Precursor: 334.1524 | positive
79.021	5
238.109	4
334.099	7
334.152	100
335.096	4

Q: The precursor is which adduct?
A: [M+Na]+
Q: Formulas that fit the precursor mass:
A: C18H21N3O2 (-0.6 ppm), C10H25N5O4S (+1.5 ppm), C12H27Cl2N5 (-3.8 ppm), C11H18FN9O (+4.3 ppm); 13 CHNOPSFCl formulas within 5 ppm
Q: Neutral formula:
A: C18H21N3O2
Q: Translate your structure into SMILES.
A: Cc1cccc(CCC(=O)N2CCC(Oc3ncccn3)C2)c1
Q: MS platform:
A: Orbitrap ID-X
Q: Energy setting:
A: merged NCE 20/45/60
